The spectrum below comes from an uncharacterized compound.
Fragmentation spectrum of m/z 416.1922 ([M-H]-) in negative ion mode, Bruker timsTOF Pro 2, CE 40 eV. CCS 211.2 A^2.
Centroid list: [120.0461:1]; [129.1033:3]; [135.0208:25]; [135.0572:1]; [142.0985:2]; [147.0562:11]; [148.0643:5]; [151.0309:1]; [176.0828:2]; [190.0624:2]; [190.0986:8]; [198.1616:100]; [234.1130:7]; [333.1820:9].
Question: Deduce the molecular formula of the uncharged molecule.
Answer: C18H26F3N5O3
Question: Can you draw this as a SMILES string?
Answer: CCC(C)NC(=O)CN1CCN(C(=O)Nc2ccc(OCC(F)(F)F)nc2)CC1
